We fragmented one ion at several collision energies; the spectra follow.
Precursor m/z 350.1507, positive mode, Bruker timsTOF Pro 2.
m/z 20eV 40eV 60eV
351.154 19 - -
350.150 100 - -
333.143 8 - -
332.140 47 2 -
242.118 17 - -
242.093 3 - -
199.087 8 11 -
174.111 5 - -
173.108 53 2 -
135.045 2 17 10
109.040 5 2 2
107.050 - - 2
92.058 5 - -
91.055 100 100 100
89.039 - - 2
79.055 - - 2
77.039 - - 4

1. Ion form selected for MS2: [M+H]+
2. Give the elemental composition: C20H19N3O3
3. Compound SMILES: Cc1c(C(=O)NCc2cccc(C(=O)O)c2)cnn1Cc1ccccc1
